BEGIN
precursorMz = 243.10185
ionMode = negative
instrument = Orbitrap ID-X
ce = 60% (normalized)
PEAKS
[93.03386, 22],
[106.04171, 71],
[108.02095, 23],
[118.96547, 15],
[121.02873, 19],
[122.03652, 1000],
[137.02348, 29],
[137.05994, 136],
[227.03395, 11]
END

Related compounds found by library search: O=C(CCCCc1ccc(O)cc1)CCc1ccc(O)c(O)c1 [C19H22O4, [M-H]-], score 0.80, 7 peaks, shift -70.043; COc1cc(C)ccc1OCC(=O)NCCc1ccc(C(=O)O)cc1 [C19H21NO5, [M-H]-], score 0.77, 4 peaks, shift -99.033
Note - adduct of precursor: [M-H]-
Molecule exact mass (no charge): 244.1099
From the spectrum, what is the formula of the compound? C15H16O3
Assigned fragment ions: 137.05994 C8H9O2-, 122.03652 C7H6O2-, 106.04171 C7H6O-
Identify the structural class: Phenylpropanoids and polyketides > Stilbenes
Can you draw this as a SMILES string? COc1cc(O)cc(CCc2ccccc2O)c1
What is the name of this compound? Batatasin IV
Source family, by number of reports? Dioscoreaceae
